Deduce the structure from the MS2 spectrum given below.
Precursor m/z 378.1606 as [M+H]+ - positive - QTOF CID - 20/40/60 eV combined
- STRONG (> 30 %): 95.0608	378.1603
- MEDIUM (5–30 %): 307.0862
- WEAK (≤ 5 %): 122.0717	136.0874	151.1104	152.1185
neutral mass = 377.1522
precursor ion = C17H24N5O3S+
formula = C17H23N5O3S
rdbe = 9
groups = amide, sulfonamide, pyrrolidine, imidazole
smiles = Cn1ccnc1CN(C1CC1)S(=O)(=O)c1c[nH]c(C(=O)N2CCCC2)c1
